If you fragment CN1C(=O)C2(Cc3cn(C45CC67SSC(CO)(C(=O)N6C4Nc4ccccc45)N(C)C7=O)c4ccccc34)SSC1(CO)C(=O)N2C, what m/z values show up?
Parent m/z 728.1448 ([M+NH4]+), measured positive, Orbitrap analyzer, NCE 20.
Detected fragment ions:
118.065; 0.03 = C8H8N+ | 171.077; 0.05 = C7H11N2O3+ | 183.077; 0.56 = C8H11N2O3+ | 281.116; 0.05 | 282.124; 0.09 = C16H16N3O2+ | 284.103; 0.34 | 298.119; 0.65 | 299.127; 0.11 | 300.135; 0.50 | 330.091; 0.13 | 348.047; 1.00 = C15H14N3O3S2+ | 357.132; 0.03 | 364.078; 0.15 = C16H18N3O3S2+ | 400.153; 0.10 | 629.162; 0.04 = C31H29N6O5S2+ | 645.158; 0.05 = C31H29N6O6S2+ | 647.171; 0.05
